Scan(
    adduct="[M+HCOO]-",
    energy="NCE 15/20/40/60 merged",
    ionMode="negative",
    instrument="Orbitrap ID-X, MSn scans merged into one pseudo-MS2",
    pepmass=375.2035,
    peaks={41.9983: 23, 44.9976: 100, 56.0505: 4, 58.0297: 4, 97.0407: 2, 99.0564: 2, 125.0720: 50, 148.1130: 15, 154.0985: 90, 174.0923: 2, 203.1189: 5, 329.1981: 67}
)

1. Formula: C18H26N4O2
2. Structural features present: lactam, tertiary amine, urea, benzene ring, piperazine
3. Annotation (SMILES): CC(C)(C)c1ccc(NC(=O)N2CC(N3CCNC(=O)C3)C2)cc1
